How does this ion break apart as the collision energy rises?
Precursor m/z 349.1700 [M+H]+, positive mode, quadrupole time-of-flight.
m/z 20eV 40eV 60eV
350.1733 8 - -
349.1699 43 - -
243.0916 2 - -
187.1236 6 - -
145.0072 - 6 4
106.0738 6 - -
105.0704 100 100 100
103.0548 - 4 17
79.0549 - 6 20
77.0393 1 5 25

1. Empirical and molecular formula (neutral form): C17H24N4O2S
2. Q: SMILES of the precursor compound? Cc1ccccc1CNC1CCN(S(=O)(=O)c2cnn(C)c2)CC1
